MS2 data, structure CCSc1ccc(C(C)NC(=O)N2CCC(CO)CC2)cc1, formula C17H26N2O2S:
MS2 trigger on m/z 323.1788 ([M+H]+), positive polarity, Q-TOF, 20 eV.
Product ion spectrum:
intense | 165.074 [C10H13S+]
moderate | 142.087 [C7H12NO2+],159.114 [C7H15N2O2+]
faint | 116.108 [C6H14NO+],185.128 [C9H17N2O2+],323.178 [C17H27N2O2S+]
CCS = 185.8
